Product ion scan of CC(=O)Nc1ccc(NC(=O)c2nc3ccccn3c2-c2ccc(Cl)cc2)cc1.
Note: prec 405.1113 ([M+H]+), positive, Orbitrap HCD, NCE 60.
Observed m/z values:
133.0760 -- 2
192.0681 -- 48
220.0630 -- 100
226.0292 -- 5
227.0370 -- 22
255.0319 -- 2
273.0422 -- 38
